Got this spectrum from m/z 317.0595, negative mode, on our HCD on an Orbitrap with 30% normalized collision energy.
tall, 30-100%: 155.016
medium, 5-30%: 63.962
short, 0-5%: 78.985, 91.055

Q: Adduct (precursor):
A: [M-H]-
Q: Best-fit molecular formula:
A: C15H14N2O4S
Q: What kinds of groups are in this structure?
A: amide; sulfone; nitrile; benzene ring; furan
Q: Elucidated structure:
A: Cc1oc(NC(=O)CS(=O)(=O)c2ccccc2)c(C#N)c1C
Q: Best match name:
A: N-(3-cyano-4,5-dimethyl-2-furyl)-2-(phenylsulfonyl)acetamide
